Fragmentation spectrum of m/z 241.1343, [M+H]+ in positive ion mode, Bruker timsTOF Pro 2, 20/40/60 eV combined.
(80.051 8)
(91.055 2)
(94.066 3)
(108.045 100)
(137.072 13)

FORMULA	C15H16N2O
DIAGNOSTIC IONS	91.055 = benzyl/tropylium
GROUPS	amide, benzene ring
SMILES	Cc1cc(C(=O)N2CCC2c2ccccc2)c[nH]1
